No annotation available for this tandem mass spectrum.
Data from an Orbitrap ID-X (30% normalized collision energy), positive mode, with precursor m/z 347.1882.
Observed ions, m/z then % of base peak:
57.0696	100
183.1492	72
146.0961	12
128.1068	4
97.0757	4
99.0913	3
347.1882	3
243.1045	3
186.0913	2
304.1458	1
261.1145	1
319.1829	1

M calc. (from [M+H]+): 347.1882 - 1.0073 = 346.1809 Da
Taking C18H23FN4O2 from the 20 candidates at 5 ppm (+1.2 ppm error, RDBE 9).
Interpreting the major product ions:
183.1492 C10H19N2O+, loss of C8H5FN2O
128.1068 C7H14NO+, loss of C11H10FN3O
99.0913 C5H11N2+, loss of C13H13FN2O2
97.0757 C5H9N2+, loss of C13H15FN2O2
57.0696 C4H9+, loss of C14H15FN4O2; butyl cation
Fragment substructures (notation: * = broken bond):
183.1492 *CN1CCN(C(=O)C(C)(C)C)CC1
99.0913 *CN1CCN(*)CC1
97.0757 *CN1CCN(*)CC1
57.0696 *C(C)(C)C
Final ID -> CC(C)(C)C(=O)N1CCN(Cc2noc(-c3ccc(F)cc3)n2)CC1 | C18H23FN4O2
